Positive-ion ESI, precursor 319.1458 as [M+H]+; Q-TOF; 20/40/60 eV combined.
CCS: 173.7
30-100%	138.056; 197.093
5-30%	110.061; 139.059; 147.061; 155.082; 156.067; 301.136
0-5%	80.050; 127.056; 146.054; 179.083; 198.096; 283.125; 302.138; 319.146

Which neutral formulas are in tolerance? C12H22F4N2OS (-1.2 ppm), C17H19FN2O3 (+1.7 ppm), C12H23ClN6S (-2.6 ppm), C10H22N8S2 (-7.4 ppm), C12H17F3N6O (-9.7 ppm); 45 CHNOPSFCl formulas within 10 ppm
Molecular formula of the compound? C17H19FN2O3
Main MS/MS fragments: 301.136 C17H18FN2O2+, 283.125 C17H16FN2O+, 197.093 C9H13N2O3+, 147.061 C10H8F+, 146.054 C10H7F+
Groups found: amide, alcohol, benzene ring, pyrrolidine, aryl fluoride
Predicted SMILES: CCCc1nc(C(=O)N2CC(O)CC2c2cccc(F)c2)co1
Library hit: 5-(3-fluorophenyl)-1-(2-propyl-1,3-oxazole-4-carbonyl)pyrrolidin-3-ol
